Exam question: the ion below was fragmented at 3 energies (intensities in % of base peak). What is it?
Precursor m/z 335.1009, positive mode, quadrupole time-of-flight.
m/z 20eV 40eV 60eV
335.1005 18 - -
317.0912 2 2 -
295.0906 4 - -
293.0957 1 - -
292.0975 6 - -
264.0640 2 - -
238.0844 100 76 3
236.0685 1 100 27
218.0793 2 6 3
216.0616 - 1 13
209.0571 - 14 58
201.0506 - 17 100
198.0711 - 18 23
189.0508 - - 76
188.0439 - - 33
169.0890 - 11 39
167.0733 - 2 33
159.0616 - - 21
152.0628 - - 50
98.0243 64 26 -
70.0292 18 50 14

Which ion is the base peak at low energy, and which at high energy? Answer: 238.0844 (C13H11F3N+) and 201.0506 (C13H7F2+), respectively.
adduct: [M+H-NH3]+
formula: C17H16F3N3O2
smiles: c1(-c2ccc(NC(=O)CCNC(N)=O)cc2C(F)(F)F)ccccc1
